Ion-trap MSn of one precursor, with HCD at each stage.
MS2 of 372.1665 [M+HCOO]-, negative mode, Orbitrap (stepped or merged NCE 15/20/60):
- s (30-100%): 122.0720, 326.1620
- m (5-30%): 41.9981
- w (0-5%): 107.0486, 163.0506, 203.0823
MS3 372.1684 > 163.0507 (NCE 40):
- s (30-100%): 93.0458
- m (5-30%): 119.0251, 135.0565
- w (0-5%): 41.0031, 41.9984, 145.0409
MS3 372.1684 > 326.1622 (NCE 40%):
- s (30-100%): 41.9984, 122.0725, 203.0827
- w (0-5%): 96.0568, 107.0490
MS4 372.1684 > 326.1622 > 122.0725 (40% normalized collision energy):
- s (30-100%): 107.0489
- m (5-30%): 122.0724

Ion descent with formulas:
C18H22N5O4- -(CH2O2)-> C17H20N5O2- -(C11H12N2O2)-> C6H8N3-
{"formula": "C17H21N5O2", "smiles": "CCc1nc(C(C)NC(=O)c2ccc3c(c2)CCN3C(C)=O)n[nH]1"}
